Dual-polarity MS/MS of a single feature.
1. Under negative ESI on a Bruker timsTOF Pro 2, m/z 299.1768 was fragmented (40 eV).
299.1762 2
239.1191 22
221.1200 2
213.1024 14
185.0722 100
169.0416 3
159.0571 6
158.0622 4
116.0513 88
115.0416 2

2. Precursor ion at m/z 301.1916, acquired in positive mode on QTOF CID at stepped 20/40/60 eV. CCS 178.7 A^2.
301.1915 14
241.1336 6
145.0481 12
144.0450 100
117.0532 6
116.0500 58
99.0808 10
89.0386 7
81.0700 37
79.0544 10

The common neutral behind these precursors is 300.1841 from 299.1768 as [M-H]-; 300.1843 from 301.1916 as [M+H]+.
Formula	C18H24N2O2
Fragments	from the [M+H]+ precursor, 144.0450 C9H6NO+; 116.0500 C8H6N+; 99.0808 C6H11O+; 81.0700 C6H9+; 79.0544 C6H7+
Smiles	c1ccc2cc[nH]c2c1C(=O)NC1CC(OC(C)C)C1(C)C
Name	N-[2,2-dimethyl-3-(propan-2-yloxy)cyclobutyl]-1H-indole-7-carboxamide
